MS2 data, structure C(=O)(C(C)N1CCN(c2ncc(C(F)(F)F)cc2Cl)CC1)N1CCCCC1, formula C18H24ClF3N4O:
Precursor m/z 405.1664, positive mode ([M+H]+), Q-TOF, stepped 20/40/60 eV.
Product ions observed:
| # | mz | I(rel) | ion |
| --- | --- | --- | --- |
| 1 | 70.0652 | 29 | C4H8N+ |
| 2 | 179.9826 | 65 | C6H2ClF3N+ |
| 3 | 221.0095 | 43 | C8H5ClF3N2+ |
| 4 | 223.0250 | 473 | C8H7ClF3N2+ |
| 5 | 249.0408 | 418 | C10H9ClF3N2+ |
| 6 | 250.0397 | 71 |  |
| 7 | 263.0435 | 68 |  |
| 8 | 292.0828 | 1000 | C12H14ClF3N3+ |
| 9 | 405.1674 | 585 | C18H25ClF3N4O+ |
CCS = 196.6
